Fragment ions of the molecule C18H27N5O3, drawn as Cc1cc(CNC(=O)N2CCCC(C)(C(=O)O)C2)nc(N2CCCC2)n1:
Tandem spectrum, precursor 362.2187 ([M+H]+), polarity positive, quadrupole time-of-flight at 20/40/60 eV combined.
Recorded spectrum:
- 98.098 [6] (C6H12N+)
- 142.087 [3] (C7H12NO2+)
- 144.103 [3] (C7H14NO2+)
- 176.119 [15] (C10H14N3+)
- 177.078 [3] (C8H9N4O+)
- 219.125 [100] (C11H15N4O+)
- 362.219 [36] (C18H28N5O3+)
